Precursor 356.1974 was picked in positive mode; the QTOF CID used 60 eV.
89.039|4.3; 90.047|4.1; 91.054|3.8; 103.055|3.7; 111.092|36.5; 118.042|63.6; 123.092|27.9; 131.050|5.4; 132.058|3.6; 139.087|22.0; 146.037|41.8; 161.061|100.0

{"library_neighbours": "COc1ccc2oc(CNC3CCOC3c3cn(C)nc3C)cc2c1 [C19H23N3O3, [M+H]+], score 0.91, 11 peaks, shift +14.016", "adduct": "[M+H]+", "neutral_mass": "355.1896", "candidate_formulas": "C11H27FN7O3P (+1.2 ppm), C20H25N3O3 (+1.5 ppm), C14H26N7O2P (+4.4 ppm), C13H22FN9O2 (+5.8 ppm), C17H35Cl2NS (+9.6 ppm); 45 CHNOPSFCl formulas within 10 ppm", "formula": "C20H25N3O3", "precursor_ion": "C20H26N3O3+", "fragments": "161.061 C10H9O2+, 139.087 C7H11N2O+, 131.050 C9H7O+, 123.092 C7H11N2+, 111.092 C6H11N2+, 91.054 C7H7+, 90.047 C7H6+, 89.039 C7H5+", "smiles": "COc1ccc2oc(CNC3CCOC3c3c(C)nn(C)c3C)cc2c1"}
